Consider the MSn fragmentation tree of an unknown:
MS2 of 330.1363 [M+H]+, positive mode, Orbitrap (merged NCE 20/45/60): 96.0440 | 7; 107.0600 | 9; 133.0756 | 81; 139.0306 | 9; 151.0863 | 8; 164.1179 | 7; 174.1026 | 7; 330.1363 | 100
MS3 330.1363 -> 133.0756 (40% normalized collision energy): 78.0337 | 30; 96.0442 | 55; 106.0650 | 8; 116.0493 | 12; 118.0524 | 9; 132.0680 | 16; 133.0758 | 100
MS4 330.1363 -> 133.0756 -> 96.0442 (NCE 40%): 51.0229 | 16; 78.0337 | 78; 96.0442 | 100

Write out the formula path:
C18H21ClN3O+ -(C10H12ClNO)-> C8H9N2+
- Which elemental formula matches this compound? C18H20ClN3O
- Structure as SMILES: CN(C(=O)CCc1cccc(Cl)c1)C1CN(c2ccccn2)C1
